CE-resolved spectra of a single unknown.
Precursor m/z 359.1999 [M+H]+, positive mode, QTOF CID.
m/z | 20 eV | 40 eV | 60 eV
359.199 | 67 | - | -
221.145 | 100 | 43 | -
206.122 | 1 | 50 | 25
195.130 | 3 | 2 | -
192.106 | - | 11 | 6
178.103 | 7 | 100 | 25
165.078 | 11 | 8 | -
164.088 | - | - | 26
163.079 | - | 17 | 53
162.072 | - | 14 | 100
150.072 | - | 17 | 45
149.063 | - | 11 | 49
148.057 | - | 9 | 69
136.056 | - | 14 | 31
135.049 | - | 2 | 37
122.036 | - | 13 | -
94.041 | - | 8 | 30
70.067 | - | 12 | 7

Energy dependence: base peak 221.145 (C13H18FN2+) at low CE -> 162.072 (C10H9FN+) at high CE.
Write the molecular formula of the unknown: C18H23FN6O. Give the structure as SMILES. CC(NC(=O)c1nccnc1N)c1cc(F)ccc1N1CCN(C)CC1.
